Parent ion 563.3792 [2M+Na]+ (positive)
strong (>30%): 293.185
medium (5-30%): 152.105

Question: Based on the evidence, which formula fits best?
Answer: C14H26N2O3
Question: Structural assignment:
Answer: CC(C)(O)CN(C(=O)NC1CCCOCC1)C1CC1
Question: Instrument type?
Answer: Bruker timsTOF Pro 2
Question: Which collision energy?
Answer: 20/40/60 eV combined
Question: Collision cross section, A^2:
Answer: 238.2
